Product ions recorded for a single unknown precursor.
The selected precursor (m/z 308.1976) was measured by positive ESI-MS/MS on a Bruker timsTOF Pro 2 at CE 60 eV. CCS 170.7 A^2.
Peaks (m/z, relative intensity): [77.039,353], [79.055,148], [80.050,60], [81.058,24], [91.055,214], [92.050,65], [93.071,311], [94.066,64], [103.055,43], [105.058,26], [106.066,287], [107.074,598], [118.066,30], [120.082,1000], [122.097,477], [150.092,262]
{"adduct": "[M+H]+", "formula": "C16H25N3O3", "smiles": "COc1nc(C)cc(C)c1CN1CCCC(O)(CC(N)=O)C1", "name": "2-{3-hydroxy-1-[(2-methoxy-4,6-dimethylpyridin-3-yl)methyl]piperidin-3-yl}acetamide"}
